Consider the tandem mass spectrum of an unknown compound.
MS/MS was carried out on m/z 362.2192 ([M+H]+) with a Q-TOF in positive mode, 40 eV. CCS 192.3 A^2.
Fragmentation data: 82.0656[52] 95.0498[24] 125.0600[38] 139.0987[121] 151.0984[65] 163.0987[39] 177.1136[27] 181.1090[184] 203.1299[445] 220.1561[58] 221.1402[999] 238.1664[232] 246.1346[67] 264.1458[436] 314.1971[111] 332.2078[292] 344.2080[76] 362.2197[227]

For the [M+H]+ case the neutral comes to 362.2192 - 1.0073 = 361.2119 Da.
Q: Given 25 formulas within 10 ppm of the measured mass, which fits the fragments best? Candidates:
C18H27N5O3 +1.5 ppm, 99%
C16H32N3O4P -3.1 ppm, 85%
C14H31F3N3O2P +3.7 ppm, 87%
Best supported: C18H27N5O3, mass error +1.5 ppm, RDBE 8.
Formulas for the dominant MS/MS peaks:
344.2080 C18H26N5O2+, loss of water (H2O)
332.2078 C17H26N5O2+, loss of formaldehyde (CH2O)
314.1971 C17H24N5O+, loss of CH4O2
264.1458 C12H18N5O2+, loss of C6H10O
238.1664 C11H20N5O+, loss of C7H8O2
221.1402 C11H17N4O+, loss of C7H11NO2
203.1299 C11H15N4+, loss of C7H13NO3
181.1090 C8H13N4O+, loss of C10H15NO2
139.0987 C6H11N4+, loss of C12H17NO3
Which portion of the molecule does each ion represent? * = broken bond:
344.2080 *C1CC(CNC(=O)CC2=CCOCC2)N(c2cc(N(C)C)ncn2)C1
264.1458 *C(=O)NCC1CC(O)CN1c1cc(N(C)C)ncn1
238.1664 *NCC1CC(O)CN1c1cc(N(C)C)ncn1
221.1402 *CC1CC(O)CN1c1cc(N(C)C)ncn1
The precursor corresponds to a C18H27N5O3 species with structure CN(C)c1cc(N2CC(O)CC2CNC(=O)CC2=CCOCC2)ncn1.
